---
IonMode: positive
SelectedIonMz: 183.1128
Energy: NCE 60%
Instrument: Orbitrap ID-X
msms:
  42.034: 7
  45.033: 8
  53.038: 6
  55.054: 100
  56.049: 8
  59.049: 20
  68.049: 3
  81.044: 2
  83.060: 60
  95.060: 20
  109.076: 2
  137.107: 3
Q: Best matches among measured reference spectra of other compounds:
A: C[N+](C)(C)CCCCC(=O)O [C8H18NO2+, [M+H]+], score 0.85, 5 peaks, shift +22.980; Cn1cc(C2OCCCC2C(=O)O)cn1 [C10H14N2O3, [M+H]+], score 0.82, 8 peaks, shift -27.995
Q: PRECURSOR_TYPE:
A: [M+H]+
Q: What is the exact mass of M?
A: 182.1055
Q: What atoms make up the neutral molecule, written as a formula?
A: C9H14N2O2
Q: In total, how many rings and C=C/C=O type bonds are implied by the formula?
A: 4
Q: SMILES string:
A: Cc1cnn(C(C(=O)O)C(C)C)c1
